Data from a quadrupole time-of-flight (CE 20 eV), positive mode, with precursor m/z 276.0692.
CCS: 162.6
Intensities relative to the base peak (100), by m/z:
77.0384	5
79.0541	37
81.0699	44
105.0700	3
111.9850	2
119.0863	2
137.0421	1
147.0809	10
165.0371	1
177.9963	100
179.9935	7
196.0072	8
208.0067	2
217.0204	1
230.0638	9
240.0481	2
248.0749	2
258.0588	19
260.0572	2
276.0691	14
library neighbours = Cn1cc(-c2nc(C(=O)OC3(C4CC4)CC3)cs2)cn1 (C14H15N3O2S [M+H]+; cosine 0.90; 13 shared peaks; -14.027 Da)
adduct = [M+H]+
formula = C14H13NO3S
smiles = O=C(OC1(C2CC2)CC1)c1csc(-c2ccco2)n1
